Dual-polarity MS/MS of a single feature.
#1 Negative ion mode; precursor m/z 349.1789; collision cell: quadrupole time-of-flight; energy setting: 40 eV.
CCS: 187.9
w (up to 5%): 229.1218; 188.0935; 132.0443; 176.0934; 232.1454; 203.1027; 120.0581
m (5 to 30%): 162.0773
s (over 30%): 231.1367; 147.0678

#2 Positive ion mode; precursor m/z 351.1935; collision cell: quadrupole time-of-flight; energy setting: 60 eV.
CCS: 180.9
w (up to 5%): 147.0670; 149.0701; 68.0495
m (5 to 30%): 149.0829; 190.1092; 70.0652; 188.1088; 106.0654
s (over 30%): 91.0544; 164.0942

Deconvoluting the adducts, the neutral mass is 350.1862 from 349.1789 as [M-H]-; 350.1862 from 351.1935 as [M+H]+.
Identify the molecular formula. C19H22N6O
Major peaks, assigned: from the [M-H]- precursor, 231.1367 C11H15N6-, 229.1218 C11H13N6-, 188.0935 C9H10N5-, 162.0773 C7H8N5-, 147.0678 C7H7N4-
Which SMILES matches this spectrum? CCc1nnc2ccc(NC3CCN(C(=O)Cc4ccccc4)C3)nn12
